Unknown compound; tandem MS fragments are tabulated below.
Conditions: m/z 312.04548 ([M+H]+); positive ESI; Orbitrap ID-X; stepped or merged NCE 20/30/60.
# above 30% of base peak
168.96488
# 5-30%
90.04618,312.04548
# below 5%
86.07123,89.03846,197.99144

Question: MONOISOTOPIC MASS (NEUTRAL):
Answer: 311.0382
Question: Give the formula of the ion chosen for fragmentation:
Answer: C11H15BrN5O+
Question: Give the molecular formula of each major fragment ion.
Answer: 168.96488 C7H6Br+, 90.04618 C7H6+, 89.03846 C7H5+
Question: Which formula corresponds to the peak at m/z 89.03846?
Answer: C7H5+
Question: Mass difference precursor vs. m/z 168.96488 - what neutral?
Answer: C4H9N5O
Question: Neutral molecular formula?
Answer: C11H14BrN5O
Question: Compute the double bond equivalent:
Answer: 7
Question: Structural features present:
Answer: alcohol; secondary amine; benzene ring; aryl bromide
Question: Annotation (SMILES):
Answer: Cn1nnc(C(O)CNCc2ccc(Br)cc2)n1
